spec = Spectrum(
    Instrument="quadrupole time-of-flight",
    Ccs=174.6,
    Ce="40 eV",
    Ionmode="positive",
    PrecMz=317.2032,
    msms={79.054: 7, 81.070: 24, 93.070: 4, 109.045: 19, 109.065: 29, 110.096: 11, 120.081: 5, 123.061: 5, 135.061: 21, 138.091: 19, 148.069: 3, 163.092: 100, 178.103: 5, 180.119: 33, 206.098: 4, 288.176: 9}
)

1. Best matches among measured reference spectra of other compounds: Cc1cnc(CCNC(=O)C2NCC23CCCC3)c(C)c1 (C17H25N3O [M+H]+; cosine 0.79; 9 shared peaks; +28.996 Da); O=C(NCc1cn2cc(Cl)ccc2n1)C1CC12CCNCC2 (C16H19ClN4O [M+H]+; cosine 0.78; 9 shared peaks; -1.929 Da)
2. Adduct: [M+H]+
3. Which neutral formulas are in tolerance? C19H25FN2O (+2.6 ppm), C9H26F2N8S (-3.2 ppm), C9H23F3N8O (+3.9 ppm), C19H28N2S (-4.4 ppm), C16H29FN2OS (-8.0 ppm); 16 CHNOPSFCl formulas within 10 ppm
4. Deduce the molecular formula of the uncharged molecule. C19H25FN2O
5. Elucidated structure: C1(C)CC(c2ccccc2F)N(C(=O)C2CC23CCNCC3)C1
6. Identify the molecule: 1-[2-(2-fluorophenyl)-4-methylpyrrolidine-1-carbonyl]-6-azaspiro[2.5]octane
